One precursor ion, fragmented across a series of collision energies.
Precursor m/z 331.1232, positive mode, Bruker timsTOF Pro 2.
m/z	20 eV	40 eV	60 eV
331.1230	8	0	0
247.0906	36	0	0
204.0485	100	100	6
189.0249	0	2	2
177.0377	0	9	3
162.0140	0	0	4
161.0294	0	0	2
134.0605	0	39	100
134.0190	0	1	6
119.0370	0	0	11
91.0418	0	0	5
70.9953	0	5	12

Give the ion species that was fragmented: [M+H]+. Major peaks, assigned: 247.0906 C13H15N2OS+, 204.0485 C11H10NOS+. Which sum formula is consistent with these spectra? C16H18N4O2S. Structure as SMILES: COc1ccc(-c2nc(CN(C)Cc3noc(C)n3)cs2)cc1.
